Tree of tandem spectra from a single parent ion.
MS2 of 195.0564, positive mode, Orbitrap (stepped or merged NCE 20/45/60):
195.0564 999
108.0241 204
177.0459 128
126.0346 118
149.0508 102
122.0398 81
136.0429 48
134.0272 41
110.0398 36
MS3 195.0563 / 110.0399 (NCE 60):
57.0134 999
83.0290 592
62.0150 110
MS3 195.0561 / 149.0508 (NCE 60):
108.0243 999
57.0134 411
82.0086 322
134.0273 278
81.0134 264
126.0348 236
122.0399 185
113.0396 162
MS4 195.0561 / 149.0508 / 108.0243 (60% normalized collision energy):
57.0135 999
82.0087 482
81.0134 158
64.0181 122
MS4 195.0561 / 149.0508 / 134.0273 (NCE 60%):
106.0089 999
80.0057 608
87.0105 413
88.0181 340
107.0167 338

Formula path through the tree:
C9H8FN2O2+, minus CH2O2 gives C8H6FN2+, minus C2H3N gives C6H3FN+
C9H8FN2O2+, minus CH2O2 gives C8H6FN2+, minus CH3 gives C7H3FN2+
Adduct: [M+H]+
Formula: C9H7FN2O2
Smiles: Cn1ncc2ccc(F)c(C(=O)O)c21
Name: 6-fluoro-1-methyl-1H-indazole-7-carboxylic acid
